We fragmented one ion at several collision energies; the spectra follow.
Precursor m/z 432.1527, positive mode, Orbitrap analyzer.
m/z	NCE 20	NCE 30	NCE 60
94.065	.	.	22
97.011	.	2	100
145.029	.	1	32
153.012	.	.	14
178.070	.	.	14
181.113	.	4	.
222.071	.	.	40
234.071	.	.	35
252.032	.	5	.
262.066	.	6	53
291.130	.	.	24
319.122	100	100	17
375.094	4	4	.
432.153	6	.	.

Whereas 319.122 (C15H19N4O2S+) is the most intense fragment under gentle conditions, 97.011 (C5H5S+) prevails under harsh ones.
Adduct: [M+H]+
Fragments: 319.122 C15H19N4O2S+; 234.071 C11H12N3OS+; 222.071 C10H12N3OS+; 153.012 C6H5N2OS+; 97.011 C5H5S+; 94.065 C6H8N+
Formula: C20H25N5O2S2
Smiles: O=C(CSc1ccc(N2CCCC(C(=O)NC3CC3)C2)nn1)NCc1cccs1
Name: N-CYCLOPROPYL-1-{6-[({[(THIOPHEN-2-YL)METHYL]CARBAMOYL}METHYL)SULFANYL]PYRIDAZIN-3-YL}PIPERIDINE-3-CARBOXAMIDE
